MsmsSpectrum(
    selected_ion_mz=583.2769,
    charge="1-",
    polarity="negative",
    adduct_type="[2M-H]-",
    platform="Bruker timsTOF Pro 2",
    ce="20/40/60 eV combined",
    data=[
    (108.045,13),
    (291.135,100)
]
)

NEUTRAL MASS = 292.1423
FORMULA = C15H20N2O4
PRECURSOR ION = C30H39N4O8-
FRAGMENTS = 291.135 C15H19N2O4-, 108.045 C6H6NO-
GROUPS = carboxylic acid, amide, pyridine, piperidine
SMILES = C1C(CCC(=O)O)CCCN1C(=O)c1cccc(=O)n1C
NAME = 3-[1-(1-methyl-6-oxo-1,6-dihydropyridine-2-carbonyl)piperidin-3-yl]propanoic acid
